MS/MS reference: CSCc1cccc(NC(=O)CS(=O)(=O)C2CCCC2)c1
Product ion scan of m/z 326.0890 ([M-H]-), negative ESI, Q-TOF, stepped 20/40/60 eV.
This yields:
78.986 52 CH3O2S-
144.046 2 C9H6NO-
147.049 100 C6H11O2S-
152.051 2
173.029 24 C7H9O3S-
326.091 9 C15H20NO3S2-
Ion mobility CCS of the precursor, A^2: 185.9
